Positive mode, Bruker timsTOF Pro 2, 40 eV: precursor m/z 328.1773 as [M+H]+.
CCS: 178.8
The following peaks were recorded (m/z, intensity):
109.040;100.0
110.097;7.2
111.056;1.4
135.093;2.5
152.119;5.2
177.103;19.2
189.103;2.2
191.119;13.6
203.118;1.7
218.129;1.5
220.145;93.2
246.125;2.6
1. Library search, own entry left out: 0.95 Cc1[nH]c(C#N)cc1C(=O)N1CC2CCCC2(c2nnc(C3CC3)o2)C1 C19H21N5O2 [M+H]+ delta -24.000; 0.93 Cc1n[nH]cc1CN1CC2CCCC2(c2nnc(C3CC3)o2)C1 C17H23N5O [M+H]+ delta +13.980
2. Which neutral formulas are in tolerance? C17H21N5O2 (+1.5 ppm), C17H29NOS2 (+3.0 ppm), C13H27ClFN3O3 (-7.6 ppm); 30 CHNOPSFCl formulas within 10 ppm
3. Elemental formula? C17H21N5O2
4. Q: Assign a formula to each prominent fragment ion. 220.145 C12H18N3O+; 177.103 C10H13N2O+; 109.040 C5H5N2O+
5. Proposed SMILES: Cc1[nH]ncc1C(=O)N1CC2CCCC2(c2nnc(C3CC3)o2)C1
